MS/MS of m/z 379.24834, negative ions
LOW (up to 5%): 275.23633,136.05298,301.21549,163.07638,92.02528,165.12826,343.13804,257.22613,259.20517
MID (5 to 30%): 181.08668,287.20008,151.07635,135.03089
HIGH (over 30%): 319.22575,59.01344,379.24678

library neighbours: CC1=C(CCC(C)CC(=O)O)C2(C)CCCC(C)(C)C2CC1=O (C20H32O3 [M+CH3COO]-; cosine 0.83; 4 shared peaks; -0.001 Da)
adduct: [M-H]-
formula: C22H36O5
class: Prenol lipids / Diterpenoids
smiles: CC(=O)OC1C(O)C(C)=C(CCC(C)CC(=O)O)C2(C)CCCC(C)(C)C12
instrument: Orbitrap ID-X, MSn scans merged into one pseudo-MS2
collision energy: NCE 20/30/40/60 merged
